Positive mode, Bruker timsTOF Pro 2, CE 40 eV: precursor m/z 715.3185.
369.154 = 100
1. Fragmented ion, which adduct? [2M+Na]+
2. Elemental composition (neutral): C17H22N4O4
